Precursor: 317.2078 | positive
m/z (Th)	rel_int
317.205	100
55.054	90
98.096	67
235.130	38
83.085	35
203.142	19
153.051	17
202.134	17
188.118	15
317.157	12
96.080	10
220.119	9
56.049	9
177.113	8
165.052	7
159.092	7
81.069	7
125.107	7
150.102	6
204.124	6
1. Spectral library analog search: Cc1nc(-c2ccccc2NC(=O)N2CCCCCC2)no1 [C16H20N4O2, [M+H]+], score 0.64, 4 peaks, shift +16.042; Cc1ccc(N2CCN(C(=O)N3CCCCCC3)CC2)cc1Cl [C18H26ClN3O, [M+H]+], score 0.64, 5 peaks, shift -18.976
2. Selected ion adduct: [M+H]+
3. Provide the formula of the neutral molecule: C16H24N6O
4. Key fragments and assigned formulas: 235.130 C10H15N6O+, 98.096 C6H12N+, 55.054 C4H7+
5. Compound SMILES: C1CCCN(c2nc3nonc3nc2N2CCCCCC2)CC1
6. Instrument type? Orbitrap ID-X, MSn scans merged into one pseudo-MS2
7. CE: stepped or merged NCE 20/40/45/60
